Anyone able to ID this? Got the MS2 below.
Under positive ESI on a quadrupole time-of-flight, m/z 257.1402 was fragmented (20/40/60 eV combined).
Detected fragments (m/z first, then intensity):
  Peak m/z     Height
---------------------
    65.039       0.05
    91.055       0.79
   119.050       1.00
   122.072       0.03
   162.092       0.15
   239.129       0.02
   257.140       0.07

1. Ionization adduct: [M+H]+
2. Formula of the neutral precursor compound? C14H16N4O
3. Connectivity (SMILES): Cc1ccccc1C(=O)NCCNc1cnccn1
